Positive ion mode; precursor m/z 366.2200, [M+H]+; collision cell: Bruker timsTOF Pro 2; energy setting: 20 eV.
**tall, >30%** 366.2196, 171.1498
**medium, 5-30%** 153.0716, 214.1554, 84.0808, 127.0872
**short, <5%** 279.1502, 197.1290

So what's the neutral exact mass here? 365.2115. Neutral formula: C19H28FN3O3. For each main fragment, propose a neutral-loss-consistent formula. 214.1554 C10H20N3O2+, 171.1498 C9H19N2O+, 153.0716 C9H10FO+, 127.0872 C6H11N2O+, 84.0808 C5H10N+. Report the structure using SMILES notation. COc1ccc(C(C)NC(=O)N2CCCC2CN2CCOCC2)cc1F.
